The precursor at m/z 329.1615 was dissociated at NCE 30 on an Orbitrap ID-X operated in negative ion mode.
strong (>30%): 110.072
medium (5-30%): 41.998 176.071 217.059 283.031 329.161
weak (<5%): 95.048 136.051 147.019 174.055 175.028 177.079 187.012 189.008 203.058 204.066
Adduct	[M-H]-
Neutral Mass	330.1692
Precursor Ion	C17H21N4O3-
Fragments	176.071 C10H10NO2-, 110.072 C5H8N3-, 41.998 CNO-
Formula	C17H22N4O3
Smiles	COc1cc2c(cc1OC)CN(C(=O)Nc1cc(C)nn1C)CC2
